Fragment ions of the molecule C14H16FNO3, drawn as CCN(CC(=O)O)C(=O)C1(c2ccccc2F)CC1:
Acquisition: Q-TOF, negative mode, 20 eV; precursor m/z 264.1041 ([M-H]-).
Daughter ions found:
95.030, 0.51 = C6H4F- / 102.035, 0.31 / 124.077, 0.33 = C7H10NO- / 148.034, 0.05 = C9H5FO- / 149.078, 0.05 / 170.062, 0.04 = C11H8NO- / 172.077, 0.13 = C11H10NO- / 178.067, 0.26 = C10H9FNO- /
182.096, 0.04 = C13H12N- / 191.075, 0.49 = C11H10FNO- / 192.083, 0.49 = C11H11FNO- / 198.092, 0.12 = C13H12NO- / 200.109, 0.05 / 220.114, 0.31 = C13H15FNO- / 264.104, 1.00 = C14H15FNO3-
